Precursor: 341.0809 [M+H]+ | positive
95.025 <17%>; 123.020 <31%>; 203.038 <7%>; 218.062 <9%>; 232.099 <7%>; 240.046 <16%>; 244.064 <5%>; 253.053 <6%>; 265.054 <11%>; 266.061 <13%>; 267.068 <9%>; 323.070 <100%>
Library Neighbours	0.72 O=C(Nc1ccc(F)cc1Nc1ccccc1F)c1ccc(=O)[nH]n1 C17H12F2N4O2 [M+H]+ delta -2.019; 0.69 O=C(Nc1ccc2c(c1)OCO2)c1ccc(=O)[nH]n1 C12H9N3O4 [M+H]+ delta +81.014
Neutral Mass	340.0727
Formula	C17H13ClN4O2
Neutral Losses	H2O (water) to 323.070
Rdbe	13
Smiles	O=C(Nc1ccc(Cl)cc1Nc1ccccc1)c1ccc(=O)[nH]n1
Instrument	Bruker timsTOF Pro 2
Collision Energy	40 eV
Ccs	180.6
